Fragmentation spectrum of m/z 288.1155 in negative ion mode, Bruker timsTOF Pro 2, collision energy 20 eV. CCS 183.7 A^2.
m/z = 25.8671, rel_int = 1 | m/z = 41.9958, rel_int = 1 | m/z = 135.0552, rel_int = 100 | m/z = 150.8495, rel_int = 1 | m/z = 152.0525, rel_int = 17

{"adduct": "[M-H]-", "candidate_formulas": "C15H16FN3O2 (+0.4 ppm), C12H20ClF4N (+2.5 ppm), C7H20FN5O4S (+2.7 ppm), C9H22Cl2FN5 (-2.9 ppm), C12H17F2N3O3 (-3.5 ppm); 27 CHNOPSFCl formulas within 10 ppm", "formula": "C15H16FN3O2", "fragments": "152.0525 C8H7FNO-; 135.0552 C7H7N2O-", "groups": "amide, benzene ring, imidazole, aryl fluoride", "smiles": "Cc1c(F)cccc1C(=O)NC1(c2ncc[nH]2)CCOC1"}
